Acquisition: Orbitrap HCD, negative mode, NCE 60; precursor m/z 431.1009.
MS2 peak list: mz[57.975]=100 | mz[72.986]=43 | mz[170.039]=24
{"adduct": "[M+HCOO]-", "neutral_mass": "386.1024", "formula": "C16H17F3N4O2S", "smiles": "CC(NC(=O)Nc1nnc(C2CCCO2)s1)c1cccc(C(F)(F)F)c1"}
